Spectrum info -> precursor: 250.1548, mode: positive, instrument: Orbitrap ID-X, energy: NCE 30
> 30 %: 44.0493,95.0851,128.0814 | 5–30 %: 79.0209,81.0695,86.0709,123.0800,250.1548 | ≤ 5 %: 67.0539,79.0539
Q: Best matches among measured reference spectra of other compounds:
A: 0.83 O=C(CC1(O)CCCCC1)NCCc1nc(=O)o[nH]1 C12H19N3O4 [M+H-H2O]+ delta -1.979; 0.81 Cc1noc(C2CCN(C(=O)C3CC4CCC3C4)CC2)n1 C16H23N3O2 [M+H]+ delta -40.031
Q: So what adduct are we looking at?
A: [M+H-H2O]+
Q: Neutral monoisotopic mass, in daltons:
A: 267.1583
Q: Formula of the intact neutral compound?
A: C13H21N3O3
Q: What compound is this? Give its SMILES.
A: Cc1nc(CN(C)C(=O)CC2CCCCC2O)no1
